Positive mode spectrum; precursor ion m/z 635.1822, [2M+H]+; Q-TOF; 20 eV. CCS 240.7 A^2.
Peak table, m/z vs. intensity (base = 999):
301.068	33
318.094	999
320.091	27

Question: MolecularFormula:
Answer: C12H19N3O3S2
Question: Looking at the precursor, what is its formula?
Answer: C24H39N6O6S4+
Question: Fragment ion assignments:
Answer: 318.094 C12H20N3O3S2+
